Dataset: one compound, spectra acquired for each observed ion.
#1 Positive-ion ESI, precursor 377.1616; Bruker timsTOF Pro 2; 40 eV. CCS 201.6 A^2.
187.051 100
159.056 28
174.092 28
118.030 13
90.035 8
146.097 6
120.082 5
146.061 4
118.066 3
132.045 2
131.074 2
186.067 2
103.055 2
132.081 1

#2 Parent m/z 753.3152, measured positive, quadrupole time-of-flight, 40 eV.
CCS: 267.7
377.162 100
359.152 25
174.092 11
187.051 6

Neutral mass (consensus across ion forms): 376.1543 from 377.1616 as [M+H]+; 376.1540 from 753.3152 as [2M+H]+
Identify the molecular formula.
C21H20N4O3
List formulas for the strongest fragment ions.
from the [2M+H]+ precursor, 377.162 C21H21N4O3+, 359.152 C21H19N4O2+, 187.051 C10H7N2O2+, 174.092 C11H12NO+
Structural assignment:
Cc1ccc(N2CCC(NC(=O)c3cccc(-c4nnc(C)o4)c3)C2=O)cc1
